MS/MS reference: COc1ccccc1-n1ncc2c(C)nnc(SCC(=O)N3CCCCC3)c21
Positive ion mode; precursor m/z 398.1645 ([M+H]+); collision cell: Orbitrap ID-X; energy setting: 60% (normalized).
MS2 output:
313.075 23
285.080 100
270.057 29
254.062 2
252.100 2
242.038 5
241.052 5
239.092 2
237.077 5
226.097 2
225.076 11
224.069 18
221.081 3
212.081 3
211.073 2
166.031 2
151.020 5
